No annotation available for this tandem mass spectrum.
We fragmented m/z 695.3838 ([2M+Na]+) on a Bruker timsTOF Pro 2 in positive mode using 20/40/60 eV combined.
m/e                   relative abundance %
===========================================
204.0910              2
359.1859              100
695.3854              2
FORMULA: C17H25FN4O2
SMILES: COC1CCCCC1NC(=O)N1CCN(c2ncccc2F)CC1
